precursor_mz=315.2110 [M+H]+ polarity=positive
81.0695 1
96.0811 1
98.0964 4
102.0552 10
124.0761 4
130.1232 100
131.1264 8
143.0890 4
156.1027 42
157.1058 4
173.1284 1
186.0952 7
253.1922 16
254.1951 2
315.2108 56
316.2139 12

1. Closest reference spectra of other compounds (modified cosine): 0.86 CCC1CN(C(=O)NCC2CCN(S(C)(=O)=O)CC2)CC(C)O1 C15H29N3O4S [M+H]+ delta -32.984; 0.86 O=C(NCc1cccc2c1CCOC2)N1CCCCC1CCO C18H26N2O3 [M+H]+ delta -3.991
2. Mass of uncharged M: 314.2028
3. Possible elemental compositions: C24H26 (+0.9 ppm), C16H30N2O2S (+2.9 ppm), C13H29ClF2N4 (-3.7 ppm), C8H27ClN10O (-6.6 ppm); 16 CHNOPSFCl formulas within 10 ppm
4. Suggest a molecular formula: C16H30N2O2S
5. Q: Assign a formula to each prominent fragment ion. 253.1922 C14H25N2O2+, 156.1027 C8H14NO2+, 130.1232 C7H16NO+
6. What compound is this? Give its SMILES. C1CCC(COC)CN1C(=O)NC1CCCC(SCC)C1
7. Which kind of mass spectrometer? Bruker timsTOF Pro 2
8. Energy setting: 20 eV
9. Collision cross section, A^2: 174.3
